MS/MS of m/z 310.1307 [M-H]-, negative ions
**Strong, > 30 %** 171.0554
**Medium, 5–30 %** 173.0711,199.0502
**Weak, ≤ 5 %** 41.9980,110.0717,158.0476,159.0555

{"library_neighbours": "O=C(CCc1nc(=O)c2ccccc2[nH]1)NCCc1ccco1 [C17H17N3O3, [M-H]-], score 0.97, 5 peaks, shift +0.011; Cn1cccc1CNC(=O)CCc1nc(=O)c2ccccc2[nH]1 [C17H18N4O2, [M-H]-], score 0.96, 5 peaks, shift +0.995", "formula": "C16H17N5O2", "smiles": "Cc1n[nH]c(C)c1NC(=O)CCc1nc(=O)c2ccccc2[nH]1", "instrument": "Orbitrap ID-X", "collision_energy": "NCE 60"}
